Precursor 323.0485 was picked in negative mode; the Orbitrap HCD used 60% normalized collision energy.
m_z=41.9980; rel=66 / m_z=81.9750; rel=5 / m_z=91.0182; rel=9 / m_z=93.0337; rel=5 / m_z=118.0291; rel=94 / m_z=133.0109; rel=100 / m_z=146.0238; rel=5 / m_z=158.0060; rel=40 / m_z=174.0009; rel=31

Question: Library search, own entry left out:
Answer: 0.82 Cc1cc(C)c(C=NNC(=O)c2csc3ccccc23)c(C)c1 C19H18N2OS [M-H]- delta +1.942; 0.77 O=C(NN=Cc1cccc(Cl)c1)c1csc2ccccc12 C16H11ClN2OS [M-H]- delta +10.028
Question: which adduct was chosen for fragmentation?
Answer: [M-H]-
Question: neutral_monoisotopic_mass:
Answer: 324.0569
Question: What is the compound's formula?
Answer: C17H12N2O3S
Question: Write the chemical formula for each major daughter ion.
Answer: 133.0109 C8H5S-, 118.0291 C7H4NO-, 41.9980 CNO-
Question: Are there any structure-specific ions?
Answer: 41.9980 = cyanate
Question: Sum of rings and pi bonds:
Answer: 13
Question: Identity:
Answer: N'-(1,3-benzodioxol-5-ylmethylene)-1-benzothiophene-3-carbohydrazide
Question: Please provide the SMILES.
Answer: O=C(NN=Cc1ccc2c(c1)OCO2)c1csc2ccccc12
